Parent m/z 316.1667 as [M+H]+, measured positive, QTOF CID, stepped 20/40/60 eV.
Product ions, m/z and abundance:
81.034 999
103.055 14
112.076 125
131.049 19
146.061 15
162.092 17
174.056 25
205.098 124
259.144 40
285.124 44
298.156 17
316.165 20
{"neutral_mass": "315.1583", "precursor_ion": "C17H22N3O3+", "fragments": "205.098 C11H13N2O2+; 112.076 C6H10NO+; 81.034 C5H5O+", "formula": "C17H21N3O3", "rdbe": "9", "groups": "amide, urea, benzene ring, furan", "smiles": "CNC(=O)c1cccc(CCNC(=O)N(C)Cc2ccco2)c1"}
